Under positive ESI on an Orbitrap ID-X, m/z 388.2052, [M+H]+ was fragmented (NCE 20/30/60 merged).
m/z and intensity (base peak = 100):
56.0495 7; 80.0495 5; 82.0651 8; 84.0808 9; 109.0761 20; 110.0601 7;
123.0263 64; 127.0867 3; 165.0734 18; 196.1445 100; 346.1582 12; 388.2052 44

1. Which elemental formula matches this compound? C21H29N3O2S
2. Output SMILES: CC(C)Sc1ccc(CC(=O)N2CCC(c3nnc(C(C)C)o3)CC2)cc1
